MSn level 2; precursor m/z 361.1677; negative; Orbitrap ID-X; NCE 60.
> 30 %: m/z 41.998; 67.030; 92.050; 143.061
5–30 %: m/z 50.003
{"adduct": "[M-H]-", "formula": "C21H22N4O2", "precursor_ion": "C21H21N4O2-", "smiles": "Cc1cc(C)cc(C(=O)NCC(=O)NCc2ccccc2-n2ccnc2)c1"}
